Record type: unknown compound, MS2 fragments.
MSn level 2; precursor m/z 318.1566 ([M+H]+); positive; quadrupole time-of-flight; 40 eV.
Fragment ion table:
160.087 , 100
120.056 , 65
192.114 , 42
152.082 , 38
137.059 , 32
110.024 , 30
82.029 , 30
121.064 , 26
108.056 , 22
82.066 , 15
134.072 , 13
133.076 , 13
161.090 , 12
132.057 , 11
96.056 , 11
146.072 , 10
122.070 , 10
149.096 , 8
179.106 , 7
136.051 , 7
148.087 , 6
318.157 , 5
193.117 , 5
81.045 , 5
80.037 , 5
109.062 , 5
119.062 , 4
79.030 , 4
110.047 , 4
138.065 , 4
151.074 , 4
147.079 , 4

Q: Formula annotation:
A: C15H19N5O3
Q: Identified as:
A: N-{[(2R,4R)-4-methoxy-1-(pyrimidin-4-yl)pyrrolidin-2-yl]methyl}-3-methyl-1,2-oxazole-5-carboxamide
Q: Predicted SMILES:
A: COC1CC(CNC(=O)c2cc(C)no2)N(c2ccncn2)C1
